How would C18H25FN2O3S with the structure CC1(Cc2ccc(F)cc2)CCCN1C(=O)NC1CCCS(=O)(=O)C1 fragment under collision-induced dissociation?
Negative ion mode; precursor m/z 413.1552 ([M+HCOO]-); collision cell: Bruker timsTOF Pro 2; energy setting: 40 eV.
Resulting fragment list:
strong (>30%): 235.1248 [C13H16FN2O-] 148.0429 [C5H10NO2S-] 131.0169 [C5H7O2S-] 93.0020 [C2H5O2S-] 78.9866 [CH3O2S-]
medium (5-30%): 63.9633 [O2S-]
weak (<5%): 215.1212 175.0905 [C7H15N2OS-] 174.0254 90.9855 [C2H3O2S-] 64.9713 [HO2S-]
Collision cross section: 198.5
